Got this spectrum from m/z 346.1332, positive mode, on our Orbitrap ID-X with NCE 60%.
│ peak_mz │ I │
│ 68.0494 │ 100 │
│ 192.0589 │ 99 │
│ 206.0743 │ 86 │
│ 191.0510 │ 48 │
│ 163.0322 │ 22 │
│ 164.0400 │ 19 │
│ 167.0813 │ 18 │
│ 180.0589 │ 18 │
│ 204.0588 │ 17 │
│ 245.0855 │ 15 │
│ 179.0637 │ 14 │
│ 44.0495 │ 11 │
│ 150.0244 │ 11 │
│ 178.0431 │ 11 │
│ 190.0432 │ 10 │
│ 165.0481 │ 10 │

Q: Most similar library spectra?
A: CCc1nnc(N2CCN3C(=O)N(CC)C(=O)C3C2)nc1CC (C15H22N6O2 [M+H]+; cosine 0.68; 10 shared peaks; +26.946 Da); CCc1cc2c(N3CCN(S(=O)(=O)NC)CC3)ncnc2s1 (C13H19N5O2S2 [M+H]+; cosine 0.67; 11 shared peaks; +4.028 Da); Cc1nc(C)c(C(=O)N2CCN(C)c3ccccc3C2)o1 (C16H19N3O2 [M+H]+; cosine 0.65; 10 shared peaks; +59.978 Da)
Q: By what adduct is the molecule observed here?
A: [M+H]+
Q: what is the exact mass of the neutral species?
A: 345.1259
Q: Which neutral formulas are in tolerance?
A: C16H19N5O2S (-0.1 ppm), C12H24FNO7S (+0.5 ppm), C11H19F4N5OS (+3.7 ppm); 32 CHNOPSFCl formulas within 5 ppm
Q: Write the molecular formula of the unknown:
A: C16H19N5O2S
Q: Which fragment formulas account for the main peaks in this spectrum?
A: 206.0743 C10H12N3S+; 192.0589 C9H10N3S+; 68.0494 C4H6N+
Q: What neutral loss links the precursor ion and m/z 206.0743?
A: C6H8N2O2
Q: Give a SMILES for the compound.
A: CCc1cc2c(N3CCN4C(=O)N(CC)C(=O)C4C3)ncnc2s1
